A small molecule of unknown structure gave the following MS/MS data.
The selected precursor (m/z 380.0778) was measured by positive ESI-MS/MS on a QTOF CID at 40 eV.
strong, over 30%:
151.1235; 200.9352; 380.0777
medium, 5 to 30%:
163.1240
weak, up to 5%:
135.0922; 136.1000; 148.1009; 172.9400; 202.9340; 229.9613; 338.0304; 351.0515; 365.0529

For [M+H]+ the neutral molecule weighs 380.0778 - 1.0073 = 379.0705.
Allowing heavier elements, C17H19BrFN3O fits at +2.6 ppm (RDBE 9).
Annotated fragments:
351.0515 C16H17BrFN2O+, loss of CH3N
229.9613 C8H6BrFNO+, loss of C9H14N2
200.9352 C7H3BrFO+, loss of C10H17N3
151.1235 C9H15N2+, loss of C8H5BrFNO
136.1000 C8H12N2+, loss of C9H8BrFNO
Identified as CC(C)c1nc2c(n1C)CCN(C(=O)c1ccc(Br)cc1F)C2 (molecular formula C17H19BrFN3O).
